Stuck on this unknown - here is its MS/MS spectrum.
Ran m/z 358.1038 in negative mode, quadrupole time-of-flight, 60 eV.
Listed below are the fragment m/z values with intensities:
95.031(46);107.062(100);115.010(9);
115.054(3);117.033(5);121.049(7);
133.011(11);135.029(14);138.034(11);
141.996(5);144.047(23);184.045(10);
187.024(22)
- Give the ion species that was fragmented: [M-H]-
- neutral_monoisotopic_mass: 359.1104
- Precursor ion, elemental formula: C18H17FN3O2S-
- Formula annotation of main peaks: 141.996 C5H4NO2S-; 133.011 C8H5S-; 115.010 C4H5NOS-; 107.062 C6H7N2-; 95.031 C6H4F-
- Which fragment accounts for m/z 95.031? C6H4F-
- Loss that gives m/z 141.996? C13H13FN2
- What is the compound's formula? C18H18FN3O2S
- Degrees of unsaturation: 11
- What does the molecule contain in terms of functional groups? amide; lactam; thioether; benzene ring; pyridine; aryl fluoride
- Proposed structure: Cc1ccc(NC(=O)C2CSC(Cc3ccccc3F)C(=O)N2)nc1
- Any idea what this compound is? 6-[(2-fluorophenyl)methyl]-N-(5-methylpyridin-2-yl)-5-oxothiomorpholine-3-carboxamide
